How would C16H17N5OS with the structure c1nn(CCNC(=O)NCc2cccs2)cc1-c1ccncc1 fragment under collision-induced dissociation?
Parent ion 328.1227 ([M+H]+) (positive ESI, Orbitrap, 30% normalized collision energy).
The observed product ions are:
ProductMz    RA           Annotation
--------------------------------------
97.010       25           C5H5S+
138.036      7
146.071      100          C8H8N3+
183.059      25           C8H11N2OS+
189.113      7            C10H13N4+
215.092      57           C11H11N4O+
328.122      53           C16H18N5OS+
